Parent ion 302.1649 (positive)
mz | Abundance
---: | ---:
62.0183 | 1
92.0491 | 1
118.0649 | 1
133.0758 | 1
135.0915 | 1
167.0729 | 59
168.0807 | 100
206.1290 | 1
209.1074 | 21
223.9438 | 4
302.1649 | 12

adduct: [M+H]+
neutral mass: 301.1579
candidate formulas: C12H20F5N3 (-0.4 ppm), C20H19N3 (-0.9 ppm), C9H24FN5O3S (-2.5 ppm); 11 CHNOPSFCl formulas within 5 ppm
formula: C20H19N3
fragments: 209.1074 C14H13N2+; 168.0807 C12H10N+; 167.0729 C12H9N+
groups: aniline nitrogen, benzene ring
smiles: CC(=NN(c1ccccc1)c1ccccc1)c1ccc(N)cc1
instrument: Orbitrap ID-X
collision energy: NCE 15/20/60 merged
